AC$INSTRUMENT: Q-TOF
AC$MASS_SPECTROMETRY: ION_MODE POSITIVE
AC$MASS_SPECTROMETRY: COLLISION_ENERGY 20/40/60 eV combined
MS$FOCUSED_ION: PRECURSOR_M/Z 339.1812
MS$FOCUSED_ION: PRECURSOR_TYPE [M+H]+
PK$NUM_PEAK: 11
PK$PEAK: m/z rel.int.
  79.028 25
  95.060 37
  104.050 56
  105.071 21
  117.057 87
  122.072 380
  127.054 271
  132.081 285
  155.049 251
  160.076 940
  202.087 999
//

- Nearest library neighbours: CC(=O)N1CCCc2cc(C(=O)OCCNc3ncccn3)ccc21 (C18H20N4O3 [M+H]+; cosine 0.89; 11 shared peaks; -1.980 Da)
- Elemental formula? C19H22N4O2
- Neutral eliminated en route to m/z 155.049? C8H16N4O
- Inferred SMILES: CN(C)Cc1nc(C(C)(C)NC(=O)c2ccc3ccccc3c2)no1
